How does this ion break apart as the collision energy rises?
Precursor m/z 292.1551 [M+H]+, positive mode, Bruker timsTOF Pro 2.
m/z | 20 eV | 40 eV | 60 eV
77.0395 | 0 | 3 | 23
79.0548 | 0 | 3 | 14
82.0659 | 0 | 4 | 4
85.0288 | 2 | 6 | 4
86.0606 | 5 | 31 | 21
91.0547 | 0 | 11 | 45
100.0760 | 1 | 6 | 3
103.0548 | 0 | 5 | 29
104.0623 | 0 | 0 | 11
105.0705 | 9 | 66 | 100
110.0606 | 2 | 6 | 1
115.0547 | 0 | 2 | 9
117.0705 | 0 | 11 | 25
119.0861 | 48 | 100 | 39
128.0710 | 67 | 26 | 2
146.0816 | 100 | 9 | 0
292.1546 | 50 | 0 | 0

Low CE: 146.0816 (C6H12NO3+) most intense. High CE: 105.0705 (C8H9+) most intense.
Q: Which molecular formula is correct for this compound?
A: C16H21NO4
Q: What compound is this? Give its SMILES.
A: Cc1cccc(CCC(=O)N2CCOC(CC(=O)O)C2)c1
